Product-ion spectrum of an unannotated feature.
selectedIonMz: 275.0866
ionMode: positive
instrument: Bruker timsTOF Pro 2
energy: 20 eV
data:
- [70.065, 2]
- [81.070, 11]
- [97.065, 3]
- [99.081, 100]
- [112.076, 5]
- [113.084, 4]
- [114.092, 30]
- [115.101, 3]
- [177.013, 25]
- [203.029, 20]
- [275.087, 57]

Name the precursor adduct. [M+H]+
What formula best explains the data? C11H15FN2O3S
Structure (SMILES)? CC(NS(=O)(=O)c1cncc(F)c1)C1CCCO1
